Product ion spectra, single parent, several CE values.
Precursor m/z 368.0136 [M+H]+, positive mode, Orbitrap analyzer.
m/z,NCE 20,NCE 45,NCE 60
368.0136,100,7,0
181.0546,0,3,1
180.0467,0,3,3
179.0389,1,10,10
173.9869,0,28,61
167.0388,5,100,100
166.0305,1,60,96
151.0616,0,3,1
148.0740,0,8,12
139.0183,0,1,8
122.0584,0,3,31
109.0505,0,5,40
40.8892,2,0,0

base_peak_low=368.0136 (C14H12Cl2N5OS+); base_peak_high=167.0388 (C6H7N4S+)
Annotate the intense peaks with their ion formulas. 179.0389 C7H7N4S+; 173.9869 C7H6Cl2N+; 167.0388 C6H7N4S+; 166.0305 C6H6N4S+
Which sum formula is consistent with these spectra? C14H11Cl2N5OS
What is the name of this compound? N-(2,6-dichlorophenyl)-2-[(7-methyl[1,2,4]triazolo[4,3-a]pyrimidin-5-yl)sulfanyl]acetamide
Q: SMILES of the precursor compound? Cc1cc(SCC(=O)Nc2c(Cl)cccc2Cl)n2cnnc2n1
